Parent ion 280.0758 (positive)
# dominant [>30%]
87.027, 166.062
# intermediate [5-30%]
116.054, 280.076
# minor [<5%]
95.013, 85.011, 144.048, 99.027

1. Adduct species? [M+H]+
2. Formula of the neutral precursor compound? C12H13N3O3S
3. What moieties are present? amide, thioether, furan
4. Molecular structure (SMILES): O=C(NCc1noc(-c2ccco2)n1)C1CCCS1
5. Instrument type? Bruker timsTOF Pro 2
6. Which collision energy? 20/40/60 eV combined
7. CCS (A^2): 161.5
